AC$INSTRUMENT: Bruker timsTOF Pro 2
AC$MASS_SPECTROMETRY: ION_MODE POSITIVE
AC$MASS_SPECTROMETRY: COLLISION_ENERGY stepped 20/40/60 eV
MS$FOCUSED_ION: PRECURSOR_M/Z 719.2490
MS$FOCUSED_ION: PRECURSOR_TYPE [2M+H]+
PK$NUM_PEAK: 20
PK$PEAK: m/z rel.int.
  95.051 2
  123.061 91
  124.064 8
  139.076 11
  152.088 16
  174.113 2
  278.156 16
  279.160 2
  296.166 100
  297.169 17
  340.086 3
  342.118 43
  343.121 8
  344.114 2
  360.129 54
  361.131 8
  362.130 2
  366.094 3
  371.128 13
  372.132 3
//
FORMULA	C16H22FNO5S
GROUPS	carboxylic acid; sulfonamide; benzene ring; aryl fluoride
SMILES	Cc1ccc(CS(=O)(=O)NCC(C(=O)O)C2CCOCC2)cc1F
